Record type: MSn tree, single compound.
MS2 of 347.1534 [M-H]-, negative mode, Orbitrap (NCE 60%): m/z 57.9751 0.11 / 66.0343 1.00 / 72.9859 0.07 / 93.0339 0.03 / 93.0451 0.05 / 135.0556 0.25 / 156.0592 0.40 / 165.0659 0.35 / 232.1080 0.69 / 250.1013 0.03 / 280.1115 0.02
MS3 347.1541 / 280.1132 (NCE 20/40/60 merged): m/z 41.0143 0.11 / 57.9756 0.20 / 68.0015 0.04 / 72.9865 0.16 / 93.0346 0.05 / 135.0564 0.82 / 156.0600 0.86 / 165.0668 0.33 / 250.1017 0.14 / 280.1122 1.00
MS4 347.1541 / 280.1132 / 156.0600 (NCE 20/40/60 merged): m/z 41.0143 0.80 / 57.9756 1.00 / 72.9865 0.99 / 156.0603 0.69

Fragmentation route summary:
C17H23N4O2S-, minus C4H5N gives C13H18N3O2S-, minus C7H8O2 gives C6H10N3S-
FORMULA: C17H24N4O2S
NAME: EiM08-38804
SMILES: CC(C)Cc1nnc(NC(=O)CC2(n3cccc3)CCOCC2)s1
